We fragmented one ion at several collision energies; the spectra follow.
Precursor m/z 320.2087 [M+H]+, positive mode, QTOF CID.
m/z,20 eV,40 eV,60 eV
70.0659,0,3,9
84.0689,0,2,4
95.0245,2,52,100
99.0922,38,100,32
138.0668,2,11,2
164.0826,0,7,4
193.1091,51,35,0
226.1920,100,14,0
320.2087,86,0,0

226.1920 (C12H24N3O+) dominates at low energy and 95.0245 (C4H3N2O+) at high energy.
Fragments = 226.1920 C12H24N3O+; 193.1091 C9H13N4O+; 138.0668 C6H8N3O+; 99.0922 C5H11N2+; 95.0245 C4H3N2O+
Formula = C16H25N5O2
Smiles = n1cc(C(=O)N2CCN(CC(=O)NC3CCCCC3)CC2)c[nH]1
